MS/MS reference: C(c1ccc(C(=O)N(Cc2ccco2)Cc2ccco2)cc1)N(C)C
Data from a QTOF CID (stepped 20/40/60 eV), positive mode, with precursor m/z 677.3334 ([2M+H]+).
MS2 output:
{"ms2": [[81.0341, 4, "C5H5O+"], [122.0244, 14, "C6H4NO2+"], [157.0655, 6], [176.0707, 4, "C10H10NO2+"], [199.0768, 5, "C13H11O2+"], [294.1129, 8, "C18H16NO3+"], [339.1715, 100, "C20H23N2O3+"]]}
Ion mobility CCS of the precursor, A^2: 262.8
